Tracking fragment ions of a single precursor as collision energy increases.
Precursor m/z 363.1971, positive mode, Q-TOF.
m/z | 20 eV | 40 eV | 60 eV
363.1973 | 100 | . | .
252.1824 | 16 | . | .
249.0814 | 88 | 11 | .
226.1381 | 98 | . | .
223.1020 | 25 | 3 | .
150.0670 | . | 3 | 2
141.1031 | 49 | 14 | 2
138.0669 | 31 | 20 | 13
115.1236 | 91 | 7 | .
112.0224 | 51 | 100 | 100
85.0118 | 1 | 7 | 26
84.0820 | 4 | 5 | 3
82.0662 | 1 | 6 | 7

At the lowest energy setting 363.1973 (C17H27N6OS+) is the base peak; at the highest, 112.0224 (C5H6NS+) is.
ADDUCT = [M+H]+
FRAGMENTS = 252.1824 C12H22N5O+, 249.0814 C11H13N4OS+, 226.1381 C11H20N3S+, 223.1020 C10H15N4S+, 141.1031 C7H13N2O+, 138.0669 C6H8N3O+, 115.1236 C6H15N2+, 112.0224 C5H6NS+
FORMULA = C17H26N6OS
SMILES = Cc1nn(C)cc1NC(=O)N1CCC(CN(C)Cc2scnc2C)C1
